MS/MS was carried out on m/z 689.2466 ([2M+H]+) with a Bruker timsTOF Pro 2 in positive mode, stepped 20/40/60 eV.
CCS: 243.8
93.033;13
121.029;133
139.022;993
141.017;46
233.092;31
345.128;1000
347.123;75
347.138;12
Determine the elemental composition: C18H20N2O3S
Formula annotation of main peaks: 233.092 C12H13N2O3+; 139.022 C7H7OS+; 121.029 C7H5O2+
Best-matching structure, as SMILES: C(=O)(c1cccc(O)c1)N1CCN(C(=O)c2ccc(CC)s2)CC1
Name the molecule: 3-[4-(5-ethylthiophene-2-carbonyl)piperazine-1-carbonyl]phenol
